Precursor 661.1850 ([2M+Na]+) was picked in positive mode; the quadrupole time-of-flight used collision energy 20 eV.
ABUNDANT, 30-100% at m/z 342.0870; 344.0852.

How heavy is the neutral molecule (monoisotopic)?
319.0975
What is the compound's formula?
C17H18ClNO3
